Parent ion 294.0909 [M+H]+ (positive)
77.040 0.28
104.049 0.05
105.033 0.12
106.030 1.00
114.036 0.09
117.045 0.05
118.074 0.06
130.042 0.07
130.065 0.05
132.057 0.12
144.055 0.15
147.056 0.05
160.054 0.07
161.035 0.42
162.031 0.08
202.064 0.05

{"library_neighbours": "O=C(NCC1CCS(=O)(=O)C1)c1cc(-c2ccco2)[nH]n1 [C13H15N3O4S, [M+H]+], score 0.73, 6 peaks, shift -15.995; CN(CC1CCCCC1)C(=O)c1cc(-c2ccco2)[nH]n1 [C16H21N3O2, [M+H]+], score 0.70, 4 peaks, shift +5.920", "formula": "C13H15N3O3S", "fragments": "161.035 C8H5N2O2+, 147.056 C8H7N2O+, 144.055 C8H6N3+, 117.045 C7H5N2+, 114.036 C5H8NS+", "smiles": "CS(=O)C1(CNC(=O)c2cc(-c3ccco3)[nH]n2)CC1", "instrument": "Bruker timsTOF Pro 2", "collision_energy": "60 eV", "ccs": "166.2"}
